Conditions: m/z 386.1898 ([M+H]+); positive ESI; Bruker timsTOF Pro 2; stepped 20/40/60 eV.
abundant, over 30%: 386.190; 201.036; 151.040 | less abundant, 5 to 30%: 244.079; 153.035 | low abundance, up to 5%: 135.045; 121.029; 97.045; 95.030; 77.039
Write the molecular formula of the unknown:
C18H25F2N3O4
What's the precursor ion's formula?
C18H26F2N3O4+
Can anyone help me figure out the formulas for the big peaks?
244.079 C11H12F2NO3+; 201.036 C9H7F2O3+; 153.035 C8H6FO2+; 77.039 C6H5+
Proposed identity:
3-({[6-(difluoromethoxy)-1,3-dioxaindan-5-yl]methyl}(methyl)amino)-1-(4-methylpiperazin-1-yl)propan-1-one
Compound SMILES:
CN1CCN(C(=O)CCN(C)Cc2cc3c(cc2OC(F)F)OCO3)CC1
